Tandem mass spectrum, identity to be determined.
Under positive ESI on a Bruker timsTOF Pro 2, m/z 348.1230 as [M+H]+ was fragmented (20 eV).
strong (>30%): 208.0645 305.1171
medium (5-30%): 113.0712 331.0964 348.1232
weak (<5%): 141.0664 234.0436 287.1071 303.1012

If [M+H]+ is correct, the neutral compound is 348.1230 - 1.0073 = 347.1157 Da.
10 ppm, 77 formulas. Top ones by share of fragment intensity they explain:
C11H15F2N7O4 +1.1 ppm, 100%
C13H21N3O6S +1.8 ppm, 100%
C16H18ClN5O2 +2.4 ppm, 100%
C15H18N5O3P +2.9 ppm, 100%
C14H14FN7O3 +4.3 ppm, 99%
Both C16H18ClN5O2 and C11H15F2N7O4 account for the product ions equally. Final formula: C16H18ClN5O2 (+2.4 ppm, RDBE 10).
The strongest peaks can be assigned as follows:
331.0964 C16H16ClN4O2+, loss of ammonia (H3N)
305.1171 C15H18ClN4O+, loss of isocyanic acid (CHNO)
303.1012 C15H16ClN4O+, loss of formamide (or NH3 + CO) (CH3NO)
208.0645 C10H11ClN3+, loss of C6H8N2O2
113.0712 C5H9N2O+, loss of C11H10ClN3O
Annotation: Cc1cc(NC(=O)C2CCCN2C(N)=O)nn1-c1ccccc1Cl, C16H18ClN5O2
